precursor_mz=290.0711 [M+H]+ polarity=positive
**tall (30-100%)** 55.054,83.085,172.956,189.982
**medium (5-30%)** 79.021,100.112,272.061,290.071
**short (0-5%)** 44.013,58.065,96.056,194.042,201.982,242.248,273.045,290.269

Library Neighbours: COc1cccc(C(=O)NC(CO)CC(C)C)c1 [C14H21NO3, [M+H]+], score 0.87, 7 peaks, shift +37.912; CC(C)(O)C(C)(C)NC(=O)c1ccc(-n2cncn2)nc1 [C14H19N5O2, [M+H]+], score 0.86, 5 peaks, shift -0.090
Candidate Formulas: C13H17Cl2NO2 (+0.7 ppm), C7H6F3N9O (-3.2 ppm), C10H13FN3O4P (+3.6 ppm), C10H16N3O3PS (-4.1 ppm); 23 CHNOPSFCl formulas within 5 ppm
Formula: C13H17Cl2NO2
Precursor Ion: C13H18Cl2NO2+
Smiles: c1c(Cl)cc(Cl)cc1C(=O)NC(CO)CC(C)C
Instrument: Orbitrap ID-X
Collision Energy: merged NCE 20/30
